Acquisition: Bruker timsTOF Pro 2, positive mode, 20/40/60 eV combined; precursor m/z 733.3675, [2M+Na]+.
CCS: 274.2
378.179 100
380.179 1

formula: C20H25N3O3
fragments: 378.179 C20H25N3NaO3+
